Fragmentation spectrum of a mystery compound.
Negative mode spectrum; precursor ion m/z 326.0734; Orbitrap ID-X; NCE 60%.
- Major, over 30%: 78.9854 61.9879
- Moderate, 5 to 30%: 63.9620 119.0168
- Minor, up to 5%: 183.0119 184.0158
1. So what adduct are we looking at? [M+Cl]-
2. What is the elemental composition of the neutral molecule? C14H17N3O2S
3. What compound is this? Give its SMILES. Cc1ccc2ncnc(NCC3(S(C)(=O)=O)CC3)c2c1
